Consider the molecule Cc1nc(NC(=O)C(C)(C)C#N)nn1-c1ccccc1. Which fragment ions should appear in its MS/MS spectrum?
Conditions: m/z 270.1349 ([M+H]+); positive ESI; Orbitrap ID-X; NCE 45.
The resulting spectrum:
<pre>
201.077 = 1000
203.093 = 349
185.082 = 228
225.114 = 92
200.093 = 54
174.090 = 32
92.050 = 28
133.076 = 28
215.129 = 27
68.049 = 25
252.125 = 24
270.135 = 24
117.045 = 24
175.098 = 22
70.065 = 22
</pre>
